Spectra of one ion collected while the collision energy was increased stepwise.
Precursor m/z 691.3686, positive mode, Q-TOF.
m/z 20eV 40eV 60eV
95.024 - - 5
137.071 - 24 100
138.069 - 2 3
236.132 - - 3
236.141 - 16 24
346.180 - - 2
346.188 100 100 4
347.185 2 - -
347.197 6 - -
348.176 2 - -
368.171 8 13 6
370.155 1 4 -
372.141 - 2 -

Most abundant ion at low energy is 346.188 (C17H24N5O3+); at high energy it is 137.071 (C7H9N2O+).
1. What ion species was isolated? [2M+H]+
2. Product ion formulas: 346.188 C17H24N5O3+, 236.141 C12H18N3O2+, 137.071 C7H9N2O+
3. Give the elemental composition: C17H23N5O3
4. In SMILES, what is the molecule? CC1OCCN(C(=O)c2cn(C(C)C)cn2)C1c1nc(C2CC2)no1
